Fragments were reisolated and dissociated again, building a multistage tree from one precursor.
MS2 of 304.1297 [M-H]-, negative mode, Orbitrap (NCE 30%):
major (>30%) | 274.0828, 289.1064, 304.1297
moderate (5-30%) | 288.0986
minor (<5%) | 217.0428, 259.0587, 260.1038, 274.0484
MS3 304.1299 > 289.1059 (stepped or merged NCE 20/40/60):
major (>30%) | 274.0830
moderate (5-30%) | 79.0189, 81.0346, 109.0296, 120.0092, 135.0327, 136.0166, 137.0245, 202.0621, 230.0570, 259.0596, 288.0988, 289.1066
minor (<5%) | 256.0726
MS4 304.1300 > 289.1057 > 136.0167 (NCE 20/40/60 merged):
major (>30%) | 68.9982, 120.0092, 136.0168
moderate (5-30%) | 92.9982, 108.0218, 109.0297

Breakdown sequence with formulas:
C15H18N3O4- -(CH3)-> C14H15N3O4-
Formula: C15H19N3O4
Smiles: COc1cc(C(=O)Nc2cc(C)nn2C)cc(OC)c1OC
